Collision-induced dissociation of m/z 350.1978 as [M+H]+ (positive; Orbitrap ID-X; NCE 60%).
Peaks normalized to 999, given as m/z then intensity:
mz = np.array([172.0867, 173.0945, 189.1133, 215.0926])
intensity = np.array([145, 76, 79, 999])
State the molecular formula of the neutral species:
C20H23N5O
Present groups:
urea; benzene ring; pyridine; pyrazole
Annotated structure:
Cn1nc(-c2cccnc2)cc1CNC(=O)NCCCc1ccccc1
